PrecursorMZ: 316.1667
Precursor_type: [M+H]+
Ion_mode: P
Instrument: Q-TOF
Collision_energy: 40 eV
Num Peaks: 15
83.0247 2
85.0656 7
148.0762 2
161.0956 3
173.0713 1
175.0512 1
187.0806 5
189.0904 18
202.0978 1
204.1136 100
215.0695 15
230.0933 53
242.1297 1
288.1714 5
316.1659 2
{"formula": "C17H21N3O3", "smiles": "COc1cccc(-c2cc(NC(=O)C3OCCC3C)n(C)n2)c1"}
